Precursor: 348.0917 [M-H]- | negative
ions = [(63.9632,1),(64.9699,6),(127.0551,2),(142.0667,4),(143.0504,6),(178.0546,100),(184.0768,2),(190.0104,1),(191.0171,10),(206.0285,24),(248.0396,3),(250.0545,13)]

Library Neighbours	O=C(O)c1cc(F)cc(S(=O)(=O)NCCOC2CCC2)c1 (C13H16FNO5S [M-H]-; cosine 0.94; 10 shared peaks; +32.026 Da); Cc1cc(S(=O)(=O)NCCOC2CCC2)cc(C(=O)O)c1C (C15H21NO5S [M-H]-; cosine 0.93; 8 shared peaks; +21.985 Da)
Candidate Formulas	C10H19N7O3S2 (-0.3 ppm), C14H21Cl2F4N (+0.7 ppm), C17H19NO5S (+1.7 ppm), C11H20N5O4PS (+4.6 ppm), C13H12F5N5O (+7.9 ppm); 86 CHNOPSFCl formulas within 10 ppm
Formula	C17H19NO5S
Precursor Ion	C17H18NO5S-
Smiles	O=C(O)c1cc(S(=O)(=O)NCCOC2CCC2)cc2ccccc12
Instrument	Bruker timsTOF Pro 2
Collision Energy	40 eV
Ccs	177.8
